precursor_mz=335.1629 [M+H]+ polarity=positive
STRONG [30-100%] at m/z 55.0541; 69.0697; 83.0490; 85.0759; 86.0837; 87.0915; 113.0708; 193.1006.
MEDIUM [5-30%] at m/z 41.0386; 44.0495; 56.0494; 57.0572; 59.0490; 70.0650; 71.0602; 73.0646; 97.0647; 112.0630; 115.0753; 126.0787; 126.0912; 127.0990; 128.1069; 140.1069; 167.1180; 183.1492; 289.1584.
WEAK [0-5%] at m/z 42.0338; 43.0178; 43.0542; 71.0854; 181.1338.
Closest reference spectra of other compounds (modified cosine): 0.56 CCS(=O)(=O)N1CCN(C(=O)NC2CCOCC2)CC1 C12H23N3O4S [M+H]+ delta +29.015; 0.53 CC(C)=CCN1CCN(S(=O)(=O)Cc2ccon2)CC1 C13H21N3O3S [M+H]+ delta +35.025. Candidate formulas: C16H23N4O2P (-0.7 ppm), C15H19FN6O2 (+0.8 ppm), C14H26N2O5S (-1.9 ppm), C12H20F2N6O3 (-2.6 ppm), C14H23F5O3 (-3.3 ppm); 24 CHNOPSFCl formulas within 5 ppm. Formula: C14H26N2O5S. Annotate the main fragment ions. 193.1006 C7H17N2O2S+; 113.0708 C5H9N2O+; 87.0915 C4H11N2+; 86.0837 C4H10N2+; 85.0759 C4H9N2+; 83.0490 C5H7O+; 69.0697 C5H9+; 55.0541 C4H7+. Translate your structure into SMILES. CCCS(=O)(=O)N1CCN(C(=O)CC(C)(C)CC(=O)O)CC1. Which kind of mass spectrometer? Orbitrap ID-X. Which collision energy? NCE 60.
